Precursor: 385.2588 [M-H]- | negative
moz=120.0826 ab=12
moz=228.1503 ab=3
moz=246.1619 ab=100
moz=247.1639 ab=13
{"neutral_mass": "386.2682", "formula": "C22H34N4O2", "smiles": "c1(CC)ccccc1NC(=O)CN1CCN(C(=O)NC2CCC(C)CC2)CC1", "instrument": "Bruker timsTOF Pro 2", "collision_energy": "40 eV", "ccs": "204.8"}
